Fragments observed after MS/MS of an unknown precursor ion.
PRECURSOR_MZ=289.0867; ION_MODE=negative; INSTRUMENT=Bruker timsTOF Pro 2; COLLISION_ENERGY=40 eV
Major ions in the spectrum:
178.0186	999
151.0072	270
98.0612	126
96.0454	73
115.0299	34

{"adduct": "[M-H]-", "neutral_mass": "290.0934", "precursor_ion": "C14H14ClN4O-", "fragments": "178.0186 C8H5ClN3-; 98.0612 C5H8NO-; 96.0454 C5H6NO-", "formula": "C14H15ClN4O", "groups": "lactam, aniline nitrogen, benzene ring, aryl chloride", "smiles": "O=C1NCCCC1CNc1cnc2cc(Cl)ccc2n1"}
